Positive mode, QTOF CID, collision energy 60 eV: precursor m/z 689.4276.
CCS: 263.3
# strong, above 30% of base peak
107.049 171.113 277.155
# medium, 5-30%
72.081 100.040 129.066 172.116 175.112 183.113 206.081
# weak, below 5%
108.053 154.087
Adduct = [2M+H]+
Formula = C20H28N2O3
Smiles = CC(C)N1CC(C(=O)NCc2ccccc2OC2CCCC2)CC1=O
